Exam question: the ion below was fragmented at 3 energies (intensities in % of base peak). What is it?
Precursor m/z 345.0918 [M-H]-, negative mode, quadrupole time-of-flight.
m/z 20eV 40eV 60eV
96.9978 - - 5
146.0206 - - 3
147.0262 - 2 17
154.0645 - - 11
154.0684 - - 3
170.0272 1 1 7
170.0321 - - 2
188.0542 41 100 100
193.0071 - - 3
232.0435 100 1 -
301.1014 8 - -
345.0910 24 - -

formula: C17H18N2O4S
smiles: O=C(O)C1COCCN1C(=O)c1csc(CCc2ccccc2)n1
